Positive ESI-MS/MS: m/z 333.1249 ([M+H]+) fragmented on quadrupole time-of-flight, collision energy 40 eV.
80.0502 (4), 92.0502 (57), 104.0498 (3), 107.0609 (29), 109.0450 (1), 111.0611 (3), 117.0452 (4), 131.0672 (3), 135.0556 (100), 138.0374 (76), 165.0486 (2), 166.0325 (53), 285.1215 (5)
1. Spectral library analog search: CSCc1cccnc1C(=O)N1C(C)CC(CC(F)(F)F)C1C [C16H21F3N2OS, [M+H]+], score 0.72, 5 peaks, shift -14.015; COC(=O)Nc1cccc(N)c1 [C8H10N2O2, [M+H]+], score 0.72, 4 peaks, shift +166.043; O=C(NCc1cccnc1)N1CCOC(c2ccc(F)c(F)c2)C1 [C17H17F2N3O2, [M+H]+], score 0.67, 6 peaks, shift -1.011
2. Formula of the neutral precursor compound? C15H19F3N2OS
3. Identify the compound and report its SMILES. n1cccc(CSC)c1C(=O)NC1CCC(C(F)(F)F)CC1
